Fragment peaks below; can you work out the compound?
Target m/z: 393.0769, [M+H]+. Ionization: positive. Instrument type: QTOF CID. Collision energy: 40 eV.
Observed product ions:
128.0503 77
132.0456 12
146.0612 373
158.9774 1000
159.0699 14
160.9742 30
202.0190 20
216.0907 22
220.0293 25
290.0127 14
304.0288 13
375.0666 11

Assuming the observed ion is [M+H]+, M is 393.0769 - 1.0073 = 392.0696 Da.
Accurate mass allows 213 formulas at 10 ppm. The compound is C19H18Cl2N2O3 (+0.4 ppm, 11 rings plus double bonds).
MS2 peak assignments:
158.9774 C7H5Cl2+, loss of C12H14N2O3
146.0612 C9H8NO+, loss of C10H11Cl2NO2
128.0503 C9H6N+, loss of C10H13Cl2NO3
Which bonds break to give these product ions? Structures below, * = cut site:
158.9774 *Cc1ccc(Cl)c(Cl)c1
146.0612 *CC1C(=O)Nc2ccccc21
We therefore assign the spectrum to O=C1Nc2ccccc2C1CC(=O)N(CCO)Cc1ccc(Cl)c(Cl)c1, a compound of formula C19H18Cl2N2O3.
